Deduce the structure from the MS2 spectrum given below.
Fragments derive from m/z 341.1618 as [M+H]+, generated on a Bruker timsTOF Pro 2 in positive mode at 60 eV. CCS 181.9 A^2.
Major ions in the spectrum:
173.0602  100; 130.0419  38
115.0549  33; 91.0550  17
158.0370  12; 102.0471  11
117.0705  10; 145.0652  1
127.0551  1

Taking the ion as [M+H]+, the neutral mass is 341.1618 - 1.0073 = 340.1545 Da.
Exam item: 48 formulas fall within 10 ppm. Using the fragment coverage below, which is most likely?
C15H21FN4O4 -0.5 ppm, 100%
C11H20N10OS +0.9 ppm, 100%
C18H20N4O3 +2.9 ppm, 100%
Equal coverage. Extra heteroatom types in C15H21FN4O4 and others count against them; C18H20N4O3 stands (+2.9 ppm, RDBE 11).
Peak-by-peak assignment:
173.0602 C11H9O2+, loss of C7H12N4O
117.0705 C9H9+, loss of C9H12N4O3
115.0549 C9H7+, loss of C9H14N4O3
102.0471 C8H6+, loss of C10H15N4O3
91.0550 C7H7+, loss of C11H14N4O3; benzyl/tropylium
Fragment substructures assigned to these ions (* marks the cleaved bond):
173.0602 *C(=O)c1coc2ccc(CC)cc12
Output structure CCc1ccc2occ(C(=O)N3CCC(n4cn[nH]c4=O)CC3)c2c1, formula C18H20N4O3.
